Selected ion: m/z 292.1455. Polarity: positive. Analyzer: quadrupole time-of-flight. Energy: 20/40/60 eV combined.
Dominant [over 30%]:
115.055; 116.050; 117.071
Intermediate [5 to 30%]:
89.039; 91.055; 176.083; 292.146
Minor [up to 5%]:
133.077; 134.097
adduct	[M+H]+
neutral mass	291.1372
formula	C18H17N3O
rdbe	12
smiles	N#Cc1ccc(CNC(=O)NC2Cc3ccccc3C2)cc1
name	1-[(4-cyanophenyl)methyl]-3-(2,3-dihydro-1H-inden-2-yl)urea
